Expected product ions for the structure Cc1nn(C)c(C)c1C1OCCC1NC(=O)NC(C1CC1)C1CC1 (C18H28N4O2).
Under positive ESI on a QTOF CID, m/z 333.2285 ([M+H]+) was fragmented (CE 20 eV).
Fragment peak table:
**S above 30% of base peak** 95.0857 [C7H11+]; 196.1448 [C10H18N3O+]
**M 5-30%** 178.1346 [C10H16N3+]; 223.1449 [C12H19N2O2+]; 239.1511 [C11H19N4O2+]; 333.2294 [C18H29N4O2+]
**W below 5%** 129.0660 [C5H9N2O2+]; 141.0666
CCS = 184.1
